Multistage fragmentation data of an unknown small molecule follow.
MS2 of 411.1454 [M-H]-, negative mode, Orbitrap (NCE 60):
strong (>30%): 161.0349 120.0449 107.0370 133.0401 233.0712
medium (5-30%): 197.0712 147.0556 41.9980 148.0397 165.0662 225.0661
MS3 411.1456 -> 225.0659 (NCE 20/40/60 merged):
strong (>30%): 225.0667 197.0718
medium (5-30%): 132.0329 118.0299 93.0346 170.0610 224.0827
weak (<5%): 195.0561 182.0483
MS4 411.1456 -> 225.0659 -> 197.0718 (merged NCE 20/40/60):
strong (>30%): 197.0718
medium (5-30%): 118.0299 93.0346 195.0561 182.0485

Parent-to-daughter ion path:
C24H19N4O3- -(C11H10N2O)-> C13H9N2O2- -(CO)-> C12H9N2O-
FORMULA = C24H20N4O3
SMILES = O=C(CN1C(=O)c2cccnc2Oc2ccccc21)NCCc1c[nH]c2ccccc12
